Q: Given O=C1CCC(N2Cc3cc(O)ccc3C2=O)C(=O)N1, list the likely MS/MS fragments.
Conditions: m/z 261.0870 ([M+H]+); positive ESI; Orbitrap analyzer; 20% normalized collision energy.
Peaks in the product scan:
{150.0551, 100%} = C8H8NO2+
{188.0712, 7%} = C11H10NO2+
{216.0665, 3%} = C12H10NO3+
{261.0884, 3%} = C13H13N2O4+
